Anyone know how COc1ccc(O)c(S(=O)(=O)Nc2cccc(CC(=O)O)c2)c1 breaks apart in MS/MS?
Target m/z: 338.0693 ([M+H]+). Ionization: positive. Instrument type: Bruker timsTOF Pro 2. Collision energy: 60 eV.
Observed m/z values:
[77.038, 746] <C6H5+>
[79.056, 88]
[86.006, 192]
[89.039, 47] <C7H5+>
[92.052, 64]
[93.059, 116] <C6H7N+>
[94.066, 400] <C6H8N+>
[104.051, 267] <C7H6N+>
[106.066, 1000] <C7H8N+>
[108.022, 119] <C6H4O2+>
[122.062, 43]
[123.015, 133] <C6H5NS+>
[132.045, 65] <C8H6NO+>
[160.058, 65]
[184.071, 116]
[189.042, 128]
[234.071, 79]
